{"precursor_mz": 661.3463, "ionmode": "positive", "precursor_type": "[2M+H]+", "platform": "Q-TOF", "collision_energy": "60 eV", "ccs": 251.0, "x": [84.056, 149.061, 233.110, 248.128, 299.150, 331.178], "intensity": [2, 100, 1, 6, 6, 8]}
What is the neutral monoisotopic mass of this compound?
330.1692
From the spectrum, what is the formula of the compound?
C17H22N4O3
Main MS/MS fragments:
331.178 C17H23N4O3+; 248.128 C14H18NO3+; 149.061 C9H9O2+
Substructure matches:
amide, methoxy, benzene ring, pyrrolidine
Identify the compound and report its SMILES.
COCc1ccc(C(=O)N2CC(OC)CC2c2nncn2C)cc1
